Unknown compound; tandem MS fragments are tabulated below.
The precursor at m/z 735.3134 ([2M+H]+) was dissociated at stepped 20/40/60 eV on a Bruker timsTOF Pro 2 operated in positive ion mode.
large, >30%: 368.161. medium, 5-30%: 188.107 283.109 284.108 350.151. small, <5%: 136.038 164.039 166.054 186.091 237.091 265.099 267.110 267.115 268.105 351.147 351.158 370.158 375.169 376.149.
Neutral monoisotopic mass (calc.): 367.1532
Parent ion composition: C40H43N6O8+
Fragment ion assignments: 368.161 C20H22N3O4+; 350.151 C20H20N3O3+; 283.109 C16H15N2O3+; 188.107 C12H14NO+
Identify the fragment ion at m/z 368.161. C20H22N3O4+
Which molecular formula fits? C20H21N3O4
Count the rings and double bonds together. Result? 12
Substructures: carboxylic acid, amide, lactam, benzene ring, pyridine
Which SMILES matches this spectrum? Cc1ncc(C(=O)O)cc1C(=O)NCc1ccc(CN2CCCC2=O)cc1
